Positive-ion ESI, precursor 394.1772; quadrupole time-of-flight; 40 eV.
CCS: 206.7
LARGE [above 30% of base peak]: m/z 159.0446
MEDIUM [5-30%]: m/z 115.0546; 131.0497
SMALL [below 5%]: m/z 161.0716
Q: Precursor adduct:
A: [M+H]+
Q: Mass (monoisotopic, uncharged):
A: 393.1689
Q: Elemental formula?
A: C22H23N3O4
Q: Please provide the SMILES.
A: O=C(CCN(CC)C(=O)C1=Cc2ccccc2OC1)Nc1ccc(C(N)=O)cc1
